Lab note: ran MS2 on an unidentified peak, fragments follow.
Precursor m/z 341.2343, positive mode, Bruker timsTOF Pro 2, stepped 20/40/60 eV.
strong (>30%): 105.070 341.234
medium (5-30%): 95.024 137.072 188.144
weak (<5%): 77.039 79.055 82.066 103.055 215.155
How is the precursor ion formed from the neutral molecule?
[M+H]+
Neutral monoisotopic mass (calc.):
340.2263
What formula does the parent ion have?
C20H29N4O+
Formula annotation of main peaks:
137.072 C7H9N2O+; 105.070 C8H9+; 95.024 C4H3N2O+
Ion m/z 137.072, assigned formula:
C7H9N2O+
Lost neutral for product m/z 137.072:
C13H20N2
Are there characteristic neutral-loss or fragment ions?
77.039 = phenyl
Deduce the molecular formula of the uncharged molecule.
C20H28N4O
Rings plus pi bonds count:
9
What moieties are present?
amide; tertiary amine; benzene ring; piperidine; pyrazole
Which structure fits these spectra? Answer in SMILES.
CCCn1cc(C(=O)NC2CCN(Cc3ccccc3C)CC2)cn1
Which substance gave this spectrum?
N-{1-[(2-methylphenyl)methyl]piperidin-4-yl}-1-propyl-1H-pyrazole-4-carboxamide
